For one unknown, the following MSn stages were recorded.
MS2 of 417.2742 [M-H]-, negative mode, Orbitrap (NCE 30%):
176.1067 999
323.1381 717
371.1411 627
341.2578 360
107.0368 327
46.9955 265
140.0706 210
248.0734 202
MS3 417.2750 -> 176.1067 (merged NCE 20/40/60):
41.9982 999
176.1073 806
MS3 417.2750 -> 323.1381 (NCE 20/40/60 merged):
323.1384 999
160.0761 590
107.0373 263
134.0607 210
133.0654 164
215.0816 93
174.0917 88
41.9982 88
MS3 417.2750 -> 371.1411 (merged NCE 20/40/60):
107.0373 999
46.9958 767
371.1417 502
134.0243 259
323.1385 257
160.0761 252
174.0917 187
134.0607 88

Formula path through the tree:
C24H37N2O4- -(C13H23NO3)-> C11H14NO-
C24H37N2O4- -(CH18O)-> C23H19N2O3-
{"formula": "C24H38N2O4", "smiles": "COC(=O)C(CC(C)C)NC(=O)C(CC(C)C)NC(=O)c1ccc(C(C)(C)C)cc1"}
